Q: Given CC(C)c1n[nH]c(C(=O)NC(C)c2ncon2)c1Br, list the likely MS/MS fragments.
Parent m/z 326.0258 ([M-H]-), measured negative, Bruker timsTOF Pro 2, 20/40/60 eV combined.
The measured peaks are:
+++ (> 30 %): 326.0267 [C11H13BrN5O2-]; 256.0099 [C9H11BrN3O-]; 78.9184 [Br-]; 69.0089 [C2HN2O-] | ++ (5–30 %): 186.9879 [C6H8BrN2-]; 186.9823
Collision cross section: 189.9
